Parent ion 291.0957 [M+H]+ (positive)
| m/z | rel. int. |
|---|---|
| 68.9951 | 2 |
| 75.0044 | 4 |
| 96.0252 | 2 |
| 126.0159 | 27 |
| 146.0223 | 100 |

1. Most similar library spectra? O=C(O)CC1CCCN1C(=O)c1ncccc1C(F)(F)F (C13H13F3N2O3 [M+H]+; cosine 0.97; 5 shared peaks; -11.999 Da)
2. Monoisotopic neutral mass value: 290.0878
3. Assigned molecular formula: C12H13F3N2O3
4. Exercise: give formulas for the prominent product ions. 146.0223 C6H3F3N+
5. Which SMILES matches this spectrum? O=C(NCC1COCCO1)c1ncccc1C(F)(F)F
6. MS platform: Bruker timsTOF Pro 2
7. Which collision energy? 60 eV
8. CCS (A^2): 155.1
